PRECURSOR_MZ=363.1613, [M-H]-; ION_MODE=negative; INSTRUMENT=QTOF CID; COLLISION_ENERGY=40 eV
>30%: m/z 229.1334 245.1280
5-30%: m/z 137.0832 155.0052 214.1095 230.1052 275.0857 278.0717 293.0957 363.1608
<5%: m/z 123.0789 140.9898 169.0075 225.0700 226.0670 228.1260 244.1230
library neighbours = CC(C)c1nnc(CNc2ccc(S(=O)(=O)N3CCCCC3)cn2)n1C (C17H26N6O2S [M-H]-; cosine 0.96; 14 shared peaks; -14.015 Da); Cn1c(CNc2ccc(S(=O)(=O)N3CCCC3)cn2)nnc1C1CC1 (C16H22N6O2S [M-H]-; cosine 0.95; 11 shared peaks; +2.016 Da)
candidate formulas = C16H24N6O2S (+1.2 ppm), C13H28N6O2S2 (-8.1 ppm), C13H25F5N4S (-9.4 ppm); 72 CHNOPSFCl formulas within 10 ppm
formula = C16H24N6O2S
fragments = 293.0957 C12H15N5O2S-; 214.1095 C11H12N5-; 137.0832 C6H9N4-
smiles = CC(C)c1nnc(CNc2ccc(S(=O)(=O)N3CCCC3)cn2)n1C
